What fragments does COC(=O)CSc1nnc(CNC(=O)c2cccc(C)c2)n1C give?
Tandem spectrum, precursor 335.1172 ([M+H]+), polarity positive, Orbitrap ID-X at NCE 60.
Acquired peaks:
<mz_array>200.049 141.035 140.027 119.060 119.049 109.064 103.021 91.054 65.038</mz_array>
<intensity_array>2 2 3 15 100 32 2 28 2</intensity_array>
<assignment>"C7H10N3O2S+" "C5H7N3S+" "C5H6N3S+" "" "C8H7O+" "" "" "C7H7+" ""</assignment>
